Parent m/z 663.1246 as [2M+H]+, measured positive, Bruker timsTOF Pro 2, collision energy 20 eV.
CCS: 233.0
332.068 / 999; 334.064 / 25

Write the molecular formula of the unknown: C13H12F3N3O2S
